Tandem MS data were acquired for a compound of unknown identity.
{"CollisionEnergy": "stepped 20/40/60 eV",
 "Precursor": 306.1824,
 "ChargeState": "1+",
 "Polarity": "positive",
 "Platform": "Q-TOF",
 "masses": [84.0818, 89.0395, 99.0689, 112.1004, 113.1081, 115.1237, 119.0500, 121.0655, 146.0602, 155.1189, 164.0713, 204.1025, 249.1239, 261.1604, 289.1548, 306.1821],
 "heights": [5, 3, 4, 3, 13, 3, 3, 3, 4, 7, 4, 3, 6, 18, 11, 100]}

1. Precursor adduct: [M+H]+
2. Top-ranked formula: C16H23N3O3
3. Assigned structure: CC1CN(C(=O)COc2ccc(CC(N)=O)cc2)CC(C)N1
